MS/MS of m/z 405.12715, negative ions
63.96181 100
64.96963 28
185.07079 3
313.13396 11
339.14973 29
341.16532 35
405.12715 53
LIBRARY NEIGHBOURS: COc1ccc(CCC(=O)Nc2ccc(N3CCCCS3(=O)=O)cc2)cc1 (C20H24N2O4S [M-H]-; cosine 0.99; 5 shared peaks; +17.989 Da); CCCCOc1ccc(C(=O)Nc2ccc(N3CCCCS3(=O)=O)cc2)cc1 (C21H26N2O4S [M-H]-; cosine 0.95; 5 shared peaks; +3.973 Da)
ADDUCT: [M-H]-
NEUTRAL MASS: 406.1351
FORMULA: C23H22N2O3S
FRAGMENTS: 341.16532 C23H21N2O-; 339.14973 C23H19N2O-; 63.96181 O2S-
SMILES: O=C(Nc1ccc(N2CCCCS2(=O)=O)cc1)c1ccc(-c2ccccc2)cc1
INSTRUMENT: Orbitrap ID-X
COLLISION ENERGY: merged NCE 20/30/60
